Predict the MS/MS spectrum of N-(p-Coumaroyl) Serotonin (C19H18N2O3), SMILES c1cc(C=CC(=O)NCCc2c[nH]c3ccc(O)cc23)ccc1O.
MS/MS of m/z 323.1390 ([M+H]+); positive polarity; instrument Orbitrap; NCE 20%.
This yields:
strong (>30%): 147.0436 [C9H7O2+]
medium (5-30%): 160.0753 [C10H10NO+]
weak (<5%): 177.1021 [C10H13N2O+]
